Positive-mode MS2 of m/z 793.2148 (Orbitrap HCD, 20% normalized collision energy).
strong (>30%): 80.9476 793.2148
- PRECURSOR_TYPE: [M+Na]+
- Assigned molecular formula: C34H42O20
- Ring/double-bond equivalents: 14
